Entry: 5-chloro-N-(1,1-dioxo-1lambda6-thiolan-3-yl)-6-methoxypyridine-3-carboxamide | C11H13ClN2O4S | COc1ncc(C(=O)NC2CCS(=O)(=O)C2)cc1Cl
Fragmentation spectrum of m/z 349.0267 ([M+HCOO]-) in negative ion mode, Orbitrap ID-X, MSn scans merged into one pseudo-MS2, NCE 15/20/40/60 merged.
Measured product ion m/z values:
Strong, above 30% of base peak: 303.0217 [C11H12ClN2O4S-] 63.9622 [O2S-] 78.9857 [CH3O2S-]
Medium, 5-30%: 41.9983 [CNO-] 185.0124 [C7H6ClN2O2-] 142.0064 [C6H5ClNO-] 211.0279 [C9H8ClN2O2-]
Weak, below 5%: 96.0453 [C5H6NO-] 64.9700 [HO2S-]
